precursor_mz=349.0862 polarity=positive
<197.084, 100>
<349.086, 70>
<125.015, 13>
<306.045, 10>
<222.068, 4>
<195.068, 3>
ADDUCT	[M+H]+
CANDIDATE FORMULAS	C8H18ClFN6O4S (+1.8 ppm), C13H23ClF2O2S2 (-2.0 ppm), C18H18Cl2N2O (-2.0 ppm), C11H15Cl2FN8 (+2.4 ppm), C12H15F2N4O4P (-2.8 ppm); 56 CHNOPSFCl formulas within 5 ppm
FORMULA	C18H18Cl2N2O
SMILES	O=C(Cc1ccc(Cl)cc1)N1CCN(c2ccc(Cl)cc2)CC1
INSTRUMENT	Orbitrap ID-X
COLLISION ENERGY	NCE 20
